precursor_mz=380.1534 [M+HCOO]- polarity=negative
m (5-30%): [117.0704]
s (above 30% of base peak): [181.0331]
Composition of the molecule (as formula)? C18H25NO3S. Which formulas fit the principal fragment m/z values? 181.0331 C9H9O2S-, 117.0704 C9H9-. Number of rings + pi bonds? 7. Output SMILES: CC1CCCC(NC(=O)C2CCS(=O)(=O)c3ccccc32)C1C. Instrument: Bruker timsTOF Pro 2. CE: 40 eV. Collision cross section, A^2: 191.8.
